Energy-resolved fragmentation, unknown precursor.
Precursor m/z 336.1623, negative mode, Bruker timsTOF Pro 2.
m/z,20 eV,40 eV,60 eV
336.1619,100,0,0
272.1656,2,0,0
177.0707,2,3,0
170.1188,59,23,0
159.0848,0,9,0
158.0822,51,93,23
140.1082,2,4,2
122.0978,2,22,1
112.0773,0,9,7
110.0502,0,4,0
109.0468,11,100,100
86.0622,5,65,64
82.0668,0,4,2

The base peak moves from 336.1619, C18H23FNO4-, at the lowest energy to 109.0468, C7H6F-, at the highest.
Precursor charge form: [M-H]-. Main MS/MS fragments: 170.1188 C9H16NO2-; 158.0822 C7H12NO3-; 122.0978 C8H12N-; 109.0468 C7H6F-; 86.0622 C4H8NO-. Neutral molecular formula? C18H24FNO4. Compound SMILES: CC(CCc1ccccc1F)C(=O)N(CC(=O)O)C1CCOCC1.
